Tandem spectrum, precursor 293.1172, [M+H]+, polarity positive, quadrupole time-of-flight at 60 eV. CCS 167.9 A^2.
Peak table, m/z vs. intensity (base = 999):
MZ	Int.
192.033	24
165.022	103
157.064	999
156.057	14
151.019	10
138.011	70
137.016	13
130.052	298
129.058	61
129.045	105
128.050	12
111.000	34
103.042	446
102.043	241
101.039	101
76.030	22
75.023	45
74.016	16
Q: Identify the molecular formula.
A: C14H17ClN4O
Q: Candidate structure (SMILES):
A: CCOC1CN(Cc2ccc(Cl)cc2-n2cncn2)C1
